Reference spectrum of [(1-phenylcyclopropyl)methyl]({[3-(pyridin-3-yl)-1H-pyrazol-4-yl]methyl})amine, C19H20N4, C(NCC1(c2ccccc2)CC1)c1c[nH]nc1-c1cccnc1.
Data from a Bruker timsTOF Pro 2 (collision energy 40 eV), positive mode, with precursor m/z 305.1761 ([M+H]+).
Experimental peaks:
77.0382 (4) <C6H5+>; 80.0498 (2) <C5H6N+>; 91.0543 (26) <C7H7+>; 103.0545 (39) <C8H7+>; 104.0494 (3); 105.0701 (3) <C8H9+>; 115.0545 (7) <C9H7+>; 116.0616 (7) <C9H8+>; 117.0578 (67) <C8H7N+>; 129.0701 (8) <C10H9+>; 130.0657 (22) <C9H8N+>; 131.0610 (14) <C8H7N2+>; 131.0833 (30); 132.0819 (30) <C9H10N+>; 141.0439 (2) <C9H5N2+>; 148.1128 (2) <C10H14N+>; 158.0716 (30) <C9H8N3+>; 160.0873 (100) <C9H10N3+>; 175.0970 (2) <C9H11N4+>.
CCS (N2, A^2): 169.6
